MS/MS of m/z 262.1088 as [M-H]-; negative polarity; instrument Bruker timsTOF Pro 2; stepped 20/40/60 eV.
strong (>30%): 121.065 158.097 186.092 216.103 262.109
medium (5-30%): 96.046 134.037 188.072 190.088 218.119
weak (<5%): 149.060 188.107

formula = C14H17NO4
smiles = COCc1ccc(C(=O)N2CCCC2C(=O)O)cc1
